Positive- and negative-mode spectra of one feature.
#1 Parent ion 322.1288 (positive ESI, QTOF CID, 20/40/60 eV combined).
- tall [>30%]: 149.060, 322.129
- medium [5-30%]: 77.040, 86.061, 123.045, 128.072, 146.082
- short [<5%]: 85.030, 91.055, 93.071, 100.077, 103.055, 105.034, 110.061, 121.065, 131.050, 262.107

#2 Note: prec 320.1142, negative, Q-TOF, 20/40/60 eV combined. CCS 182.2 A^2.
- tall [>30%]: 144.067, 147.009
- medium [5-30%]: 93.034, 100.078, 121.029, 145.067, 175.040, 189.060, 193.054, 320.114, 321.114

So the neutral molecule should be 321.1215 from 322.1288 as [M+H]+; 321.1215 from 320.1142 as [M-H]-.
Question: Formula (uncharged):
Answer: C16H19NO6
Question: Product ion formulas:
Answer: from the [M-H]- precursor, 147.009 C8H3O3-; 144.067 C6H10NO3-; 121.029 C7H5O2-; 100.078 C5H10NO-; 93.034 C6H5O-
Question: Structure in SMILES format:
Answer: O=C(O)CC1CN(C(=O)Cc2ccc3c(c2)OCCO3)CCO1
